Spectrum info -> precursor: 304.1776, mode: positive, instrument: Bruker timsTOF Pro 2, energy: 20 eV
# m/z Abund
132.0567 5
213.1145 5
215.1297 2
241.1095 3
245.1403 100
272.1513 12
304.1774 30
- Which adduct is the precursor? [M+H]+
- Candidate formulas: C12H22FN5O3 (-1.1 ppm), C7H23ClFN9O (+1.7 ppm), C15H21N5O2 (+2.6 ppm), C9H23F2N5O4 (-4.9 ppm); 14 CHNOPSFCl formulas within 10 ppm
- Which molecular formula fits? C15H21N5O2
- Calculated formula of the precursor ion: C15H22N5O2+
- Annotate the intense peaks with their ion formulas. 272.1513 C14H18N5O+, 245.1403 C13H17N4O+, 213.1145 C12H13N4+
- What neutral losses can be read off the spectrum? CH4O (methanol) to 272.1513
- Ring/double-bond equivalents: 8
- Structure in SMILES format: N1(Cc2cn3cccnc3n2)CCCC1(COC)C(=O)NC
